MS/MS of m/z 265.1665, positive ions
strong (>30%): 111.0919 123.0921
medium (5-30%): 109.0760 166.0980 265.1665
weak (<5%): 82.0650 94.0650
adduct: [M+H]+
formula: C13H20N4O2
precursor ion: C13H21N4O2+
fragments: 166.0980 C8H12N3O+; 123.0921 C7H11N2+; 111.0919 C6H11N2+; 109.0760 C6H9N2+
name: 3-[(1R,5S,6R)-3-oxabicyclo[3.1.0]hexan-6-yl]-1-[(1,3,5-trimethyl-1H-pyrazol-4-yl)methyl]urea
smiles: C1OCC2C1C2NC(=O)NCc1c(C)nn(C)c1C
instrument: Bruker timsTOF Pro 2
collision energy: 20/40/60 eV combined
ccs: 166.5
